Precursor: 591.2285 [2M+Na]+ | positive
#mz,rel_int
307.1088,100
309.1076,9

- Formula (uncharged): C13H20N2O3S
- Label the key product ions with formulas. 307.1088 C13H20N2NaO3S+
- Instrument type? Bruker timsTOF Pro 2
- CE: 40 eV
- Collision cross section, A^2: 239.2
